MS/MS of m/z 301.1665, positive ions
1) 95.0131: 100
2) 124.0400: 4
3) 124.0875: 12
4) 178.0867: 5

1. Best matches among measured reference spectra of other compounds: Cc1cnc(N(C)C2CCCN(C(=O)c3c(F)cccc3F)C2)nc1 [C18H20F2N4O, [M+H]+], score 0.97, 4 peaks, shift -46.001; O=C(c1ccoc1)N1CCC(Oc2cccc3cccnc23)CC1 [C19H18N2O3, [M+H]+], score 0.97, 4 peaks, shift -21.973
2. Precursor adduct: [M+H]+
3. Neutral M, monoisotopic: 300.1586
4. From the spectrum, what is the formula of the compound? C16H20N4O2
5. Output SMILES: Cc1ccc(N(C)C2CCN(C(=O)c3ccoc3)CC2)nn1
6. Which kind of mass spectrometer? Bruker timsTOF Pro 2
7. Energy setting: 40 eV
8. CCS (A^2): 172.6
